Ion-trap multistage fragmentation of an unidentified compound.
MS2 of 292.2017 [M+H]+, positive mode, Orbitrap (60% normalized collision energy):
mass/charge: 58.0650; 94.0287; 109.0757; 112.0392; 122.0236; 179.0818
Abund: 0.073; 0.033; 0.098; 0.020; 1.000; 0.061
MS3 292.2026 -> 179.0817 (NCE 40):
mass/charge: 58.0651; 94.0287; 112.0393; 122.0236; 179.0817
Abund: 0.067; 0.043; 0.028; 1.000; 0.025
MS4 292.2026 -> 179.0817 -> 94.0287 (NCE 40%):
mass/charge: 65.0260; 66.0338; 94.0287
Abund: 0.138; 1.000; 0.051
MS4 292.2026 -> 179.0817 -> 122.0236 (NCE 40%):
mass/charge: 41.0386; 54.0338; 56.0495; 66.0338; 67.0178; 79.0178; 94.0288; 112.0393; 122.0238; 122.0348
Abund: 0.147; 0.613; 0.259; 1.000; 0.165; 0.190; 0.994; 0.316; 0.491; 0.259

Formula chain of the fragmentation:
C16H26N3O2+ -(C7H15N)-> C9H11N2O2+ -(C4H7NO)-> C5H4NO+
C16H26N3O2+ -(C7H15N)-> C9H11N2O2+ -(C3H7N)-> C6H4NO2+
Formula	C16H25N3O2
Smiles	CC(C)Oc1ccc(C(=O)NCC(C)N(C)C2CC2)cn1
